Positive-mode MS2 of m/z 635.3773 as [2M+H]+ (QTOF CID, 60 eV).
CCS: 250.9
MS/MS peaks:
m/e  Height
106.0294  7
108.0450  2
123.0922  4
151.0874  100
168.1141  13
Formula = C16H23N5O2
Smiles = CN(C)C(=O)c1ccc(CNc2nnc(CC3CCCC3)o2)[nH]1
